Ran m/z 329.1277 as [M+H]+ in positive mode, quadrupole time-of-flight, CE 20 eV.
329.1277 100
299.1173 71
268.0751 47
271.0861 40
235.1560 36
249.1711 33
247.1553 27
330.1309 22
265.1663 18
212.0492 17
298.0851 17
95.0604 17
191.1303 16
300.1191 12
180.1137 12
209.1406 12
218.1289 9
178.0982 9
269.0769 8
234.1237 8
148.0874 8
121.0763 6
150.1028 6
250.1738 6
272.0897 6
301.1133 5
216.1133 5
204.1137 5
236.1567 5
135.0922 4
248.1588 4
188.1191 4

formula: C13H20N4O4S
fragments: 299.1173 C12H19N4O3S+; 271.0861 C10H15N4O3S+; 268.0751 C11H14N3O3S+
groups: amide, sulfonamide, pyrrolidine, pyrazole
smiles: CNC(=O)C1CN(S(=O)(=O)C2COC2)CC1c1cnn(C)c1
